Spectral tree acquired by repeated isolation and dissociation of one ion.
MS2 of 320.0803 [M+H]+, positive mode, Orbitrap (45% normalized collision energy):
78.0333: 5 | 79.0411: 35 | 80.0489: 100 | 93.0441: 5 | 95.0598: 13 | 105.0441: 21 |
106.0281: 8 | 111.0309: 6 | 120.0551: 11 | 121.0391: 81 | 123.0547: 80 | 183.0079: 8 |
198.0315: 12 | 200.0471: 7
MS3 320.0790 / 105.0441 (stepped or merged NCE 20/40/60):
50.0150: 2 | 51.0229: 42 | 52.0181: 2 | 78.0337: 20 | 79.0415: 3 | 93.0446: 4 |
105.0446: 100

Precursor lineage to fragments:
C15H15ClN3O3+, minus C9H10ClNO3 gives C6H5N2+
{"formula": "C15H14ClN3O3", "smiles": "c1cc(C(=O)NN=Cc2cc(OC)c(OC)cc2Cl)ccn1"}
